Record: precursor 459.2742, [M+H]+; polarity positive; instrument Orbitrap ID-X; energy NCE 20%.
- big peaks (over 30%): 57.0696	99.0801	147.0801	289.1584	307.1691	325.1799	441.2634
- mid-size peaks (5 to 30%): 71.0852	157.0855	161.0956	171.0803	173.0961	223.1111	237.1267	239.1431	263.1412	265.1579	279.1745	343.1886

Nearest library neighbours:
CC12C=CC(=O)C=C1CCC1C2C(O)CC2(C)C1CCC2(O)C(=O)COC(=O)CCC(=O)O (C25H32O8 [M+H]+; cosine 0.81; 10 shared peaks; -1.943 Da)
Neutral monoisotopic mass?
458.2668
Predicted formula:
C27H38O6
Unsaturation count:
9
Name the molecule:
prednisolone tebutate
Proposed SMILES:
CC(C)(C)CC(=O)OCC(=O)C1(O)CCC2C3CCC4=CC(=O)C=CC4(C)C3C(O)CC21C
